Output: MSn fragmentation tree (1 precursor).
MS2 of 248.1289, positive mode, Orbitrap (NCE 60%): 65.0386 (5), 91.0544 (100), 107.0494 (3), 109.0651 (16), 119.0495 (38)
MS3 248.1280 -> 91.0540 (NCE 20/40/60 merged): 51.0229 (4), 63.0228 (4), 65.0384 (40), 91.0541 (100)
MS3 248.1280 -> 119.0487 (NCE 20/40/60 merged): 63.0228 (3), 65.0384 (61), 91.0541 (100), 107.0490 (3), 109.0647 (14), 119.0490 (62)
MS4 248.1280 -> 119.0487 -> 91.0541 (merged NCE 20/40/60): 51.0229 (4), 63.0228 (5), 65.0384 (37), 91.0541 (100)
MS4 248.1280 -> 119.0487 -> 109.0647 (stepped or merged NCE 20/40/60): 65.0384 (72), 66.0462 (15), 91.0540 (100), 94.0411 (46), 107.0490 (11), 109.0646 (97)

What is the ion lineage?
C14H18NO3+ -(C7H11NO3)-> C7H7+
C14H18NO3+ -(C6H11NO2)-> C8H7O+ -(CO)-> C7H7+
adduct	[M+H]+
formula	C14H17NO3
smiles	Cc1ccccc1C(=O)N1CCCCC1C(=O)O
name	1-(2-METHYLBENZOYL)PIPERIDINE-2-CARBOXYLIC ACID
